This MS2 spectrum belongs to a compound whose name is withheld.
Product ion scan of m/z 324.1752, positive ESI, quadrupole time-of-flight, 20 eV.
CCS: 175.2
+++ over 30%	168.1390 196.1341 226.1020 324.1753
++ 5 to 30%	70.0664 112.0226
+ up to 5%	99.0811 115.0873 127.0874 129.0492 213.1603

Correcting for [M+H]+, the parent compound comes out at 324.1752 - 1.0073 = 323.1679 Da.
Entry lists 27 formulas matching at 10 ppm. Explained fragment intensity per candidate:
C16H25N3O2S +3.6 ppm, 100%
C11H26ClN7S +6.3 ppm, 98%
C11H23F2N7S -7.6 ppm, 98%
C9H22FN9OS +8.4 ppm, 100%
Peak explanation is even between C16H25N3O2S and C9H22FN9OS. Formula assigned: C16H25N3O2S (+3.6 ppm, RDBE 6).
The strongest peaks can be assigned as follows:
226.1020 C10H16N3OS+, loss of C6H10O
196.1341 C11H18NO2+, loss of C5H8N2S
168.1390 C10H18NO+, loss of C6H8N2OS
112.0226 C5H6NS+, loss of C11H20N2O2
70.0664 C4H8N+, loss of C12H18N2O2S; pyrrolinium (proline/pyrrolidine immonium)
Proposed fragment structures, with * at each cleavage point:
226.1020 *N1CCCC1C(=O)NCc1scnc1C
196.1341 *C(=O)C1CCCN1C(=O)CC(C)(C)C
168.1390 *C1CCCN1C(=O)CC(C)(C)C
112.0226 *Cc1scnc1C
Thus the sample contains 1-(3,3-dimethylbutanoyl)-N-[(4-methyl-1,3-thiazol-5-yl)methyl]pyrrolidine-2-carboxamide (C16H25N3O2S), drawn as Cc1ncsc1CNC(=O)C1CCCN1C(=O)CC(C)(C)C.
